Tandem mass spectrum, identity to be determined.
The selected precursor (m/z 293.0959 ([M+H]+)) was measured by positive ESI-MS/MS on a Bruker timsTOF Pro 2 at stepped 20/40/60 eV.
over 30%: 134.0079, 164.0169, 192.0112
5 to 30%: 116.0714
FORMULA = C14H16N2O3S
GROUPS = amide, pyridine, thiophene
SMILES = O=C(Cn1ccc2sccc2c1=O)NC1CCOCC1
